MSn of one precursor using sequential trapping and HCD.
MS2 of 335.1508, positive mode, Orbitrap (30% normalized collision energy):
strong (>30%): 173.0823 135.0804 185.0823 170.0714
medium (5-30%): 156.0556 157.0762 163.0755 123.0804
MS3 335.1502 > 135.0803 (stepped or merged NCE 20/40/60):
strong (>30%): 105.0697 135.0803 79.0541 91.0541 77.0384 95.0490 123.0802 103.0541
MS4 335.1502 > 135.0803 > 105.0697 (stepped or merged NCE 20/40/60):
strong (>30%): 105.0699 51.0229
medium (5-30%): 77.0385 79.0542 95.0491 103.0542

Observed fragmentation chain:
C19H19N4O2+ -(C10H8N4O)-> C9H11O+ -(CH2O)-> C8H9+
Precursor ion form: [M+H]+
Formula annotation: C19H18N4O2
Tentative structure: Cc1cc(C)cc(OCC(=O)NN=Cc2cnc3ccccc3n2)c1
